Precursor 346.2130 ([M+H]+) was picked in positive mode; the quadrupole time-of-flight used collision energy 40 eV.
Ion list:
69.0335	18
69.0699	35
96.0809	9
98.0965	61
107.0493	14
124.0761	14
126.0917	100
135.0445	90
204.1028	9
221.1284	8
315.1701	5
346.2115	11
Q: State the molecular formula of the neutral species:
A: C19H27N3O3
Q: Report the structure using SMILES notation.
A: COc1cccc(C(=O)N2CCN(C(=O)C3CCN(C)C3C)CC2)c1
